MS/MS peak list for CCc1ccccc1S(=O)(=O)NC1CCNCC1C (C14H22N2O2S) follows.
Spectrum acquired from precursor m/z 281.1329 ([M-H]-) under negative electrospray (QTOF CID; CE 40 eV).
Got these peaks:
281.1333 100
184.0439 70
160.1132 25
146.0975 15
177.0709 15
120.0808 12
149.0069 11
169.0335 10
